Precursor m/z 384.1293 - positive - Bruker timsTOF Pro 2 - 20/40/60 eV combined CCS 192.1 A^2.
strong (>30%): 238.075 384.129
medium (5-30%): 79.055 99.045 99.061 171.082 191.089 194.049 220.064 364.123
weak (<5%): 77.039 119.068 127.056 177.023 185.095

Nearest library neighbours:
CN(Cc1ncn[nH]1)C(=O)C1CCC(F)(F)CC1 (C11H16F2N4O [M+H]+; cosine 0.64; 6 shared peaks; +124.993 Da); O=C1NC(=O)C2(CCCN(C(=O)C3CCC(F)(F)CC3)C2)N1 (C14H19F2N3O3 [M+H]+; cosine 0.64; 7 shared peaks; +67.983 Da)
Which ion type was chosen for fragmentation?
[M+H]+
Uncharged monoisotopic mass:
383.1212
Molecular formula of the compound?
C18H20ClF2N3O2
Fragment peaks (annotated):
364.123 C18H20ClFN3O2+, 119.068 C6H9F2+, 99.061 C6H8F+
What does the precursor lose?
FH (hydrogen fluoride) to 364.123
Structural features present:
amide, alcohol, benzene ring, pyrazole, aryl chloride
What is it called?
N-[3-(4-chlorophenyl)-1-(2-hydroxyethyl)-1H-pyrazol-5-yl]-4,4-difluorocyclohexane-1-carboxamide
Suggested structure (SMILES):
Clc1ccc(-c2cc(NC(=O)C3CCC(F)(F)CC3)n(CCO)n2)cc1
